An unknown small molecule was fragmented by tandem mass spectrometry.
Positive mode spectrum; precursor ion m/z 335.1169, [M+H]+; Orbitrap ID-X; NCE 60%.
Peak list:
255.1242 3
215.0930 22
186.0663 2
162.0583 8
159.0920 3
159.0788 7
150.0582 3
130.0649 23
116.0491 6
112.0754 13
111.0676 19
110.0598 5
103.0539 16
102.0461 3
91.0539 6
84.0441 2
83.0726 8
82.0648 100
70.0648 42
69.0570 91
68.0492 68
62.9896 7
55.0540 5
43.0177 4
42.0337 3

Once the [M+H]+ adduct is accounted for, M = 335.1169 - 1.0073 = 334.1096 Da.
38 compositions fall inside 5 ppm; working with C15H18N4O3S (-1.0 ppm; RDBE 9).
Proposed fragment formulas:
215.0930 C11H11N4O+, loss of C4H8O2S
82.0648 C5H8N+, loss of C10H11N3O3S
70.0648 C4H8N+, loss of C11H11N3O3S; pyrrolinium (proline/pyrrolidine immonium)
69.0570 C4H7N+, loss of C11H12N3O3S
68.0492 C4H6N+, loss of C11H13N3O3S
Structure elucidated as CS(=O)(=O)C1CCN(C(=O)Cn2cc(-c3ccccc3)nn2)C1; its formula is C15H18N4O3S.
